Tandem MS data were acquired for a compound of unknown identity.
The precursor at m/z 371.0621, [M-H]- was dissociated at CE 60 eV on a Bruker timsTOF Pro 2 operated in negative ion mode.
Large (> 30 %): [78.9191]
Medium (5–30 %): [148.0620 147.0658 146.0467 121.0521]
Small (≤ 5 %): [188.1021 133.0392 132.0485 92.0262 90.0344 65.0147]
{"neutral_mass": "372.0698", "precursor_ion": "C16H16BrN6-", "fragments": "146.0467 C6H4N5-; 121.0521 C5H5N4-; 78.9191 Br-", "diagnostic_ions": "78.9191 = bromide", "formula": "C16H17BrN6", "rdbe": "11", "groups": "aniline nitrogen; benzene ring; pyrrolidine; pyrazole; pyrimidine; aryl bromide", "name": "1-(2-bromophenyl)-N-{1-methyl-1H-pyrazolo[3,4-d]pyrimidin-4-yl}pyrrolidin-3-amine", "smiles": "Cn1ncc2c(NC3CCN(c4ccccc4Br)C3)ncnc21"}
